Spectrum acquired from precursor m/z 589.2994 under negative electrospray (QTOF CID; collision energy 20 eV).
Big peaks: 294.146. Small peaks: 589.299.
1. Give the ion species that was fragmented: [2M-H]-
2. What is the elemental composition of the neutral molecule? C14H21N3O4
3. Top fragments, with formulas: 294.146 C14H20N3O4-
